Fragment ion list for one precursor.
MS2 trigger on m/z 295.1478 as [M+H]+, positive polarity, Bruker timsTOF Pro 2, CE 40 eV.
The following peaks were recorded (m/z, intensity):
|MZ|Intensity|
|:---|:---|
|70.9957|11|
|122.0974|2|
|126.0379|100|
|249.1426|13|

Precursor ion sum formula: C15H23N2O2S+. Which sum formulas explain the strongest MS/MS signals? 249.1426 C14H21N2S+; 126.0379 C6H8NS+. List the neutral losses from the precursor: CH2O2 (formic acid (or H2O + CO)) to 249.1426. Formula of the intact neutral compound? C15H22N2O2S. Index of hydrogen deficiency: 6. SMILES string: CCc1nc(CN2C(C(=O)O)CC3CCCCC32)cs1.
